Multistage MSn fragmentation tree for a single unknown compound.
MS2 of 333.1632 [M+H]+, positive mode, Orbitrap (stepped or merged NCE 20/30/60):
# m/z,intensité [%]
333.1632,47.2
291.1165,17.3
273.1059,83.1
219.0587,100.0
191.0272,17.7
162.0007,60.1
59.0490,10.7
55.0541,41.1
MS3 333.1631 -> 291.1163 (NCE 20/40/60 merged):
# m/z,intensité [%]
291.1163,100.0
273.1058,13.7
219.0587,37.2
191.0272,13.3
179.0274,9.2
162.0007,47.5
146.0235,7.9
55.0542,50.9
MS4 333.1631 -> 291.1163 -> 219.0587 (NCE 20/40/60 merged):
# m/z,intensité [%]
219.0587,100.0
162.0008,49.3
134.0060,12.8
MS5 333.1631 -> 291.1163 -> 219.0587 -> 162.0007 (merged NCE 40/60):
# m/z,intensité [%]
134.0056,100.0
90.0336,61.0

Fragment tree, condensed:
C18H25N2O2S+ -(C3H6)-> C15H19N2O2S+ -(C4H8O)-> C11H11N2OS+ -(C3H7N)-> C8H4NOS+
1. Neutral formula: C18H24N2O2S
2. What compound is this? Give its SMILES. CC(C)OCCCn1c(SCC2CC2)nc2ccccc2c1=O
